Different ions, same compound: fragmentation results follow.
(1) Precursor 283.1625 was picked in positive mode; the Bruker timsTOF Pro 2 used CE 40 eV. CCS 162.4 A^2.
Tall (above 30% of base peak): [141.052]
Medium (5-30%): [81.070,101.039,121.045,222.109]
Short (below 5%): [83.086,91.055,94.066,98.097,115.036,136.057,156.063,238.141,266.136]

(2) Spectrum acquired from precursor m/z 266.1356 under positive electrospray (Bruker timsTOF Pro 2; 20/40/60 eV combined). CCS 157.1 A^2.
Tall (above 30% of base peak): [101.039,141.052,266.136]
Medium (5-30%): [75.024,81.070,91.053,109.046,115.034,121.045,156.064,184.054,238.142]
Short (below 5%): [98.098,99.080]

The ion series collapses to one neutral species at 282.1552 from 283.1625 as [M+H]+; 282.1549 from 266.1356 as [M+H-NH3]+.
formula	C15H20F2N2O
fragments	from the [M+H-NH3]+ precursor, 238.142 C14H18F2N+, 141.052 C8H7F2+, 121.045 C8H6F+, 101.039 C8H5+, 91.053 C7H7+
smiles	NC(=O)C1CCCCC1NCCc1ccc(F)c(F)c1
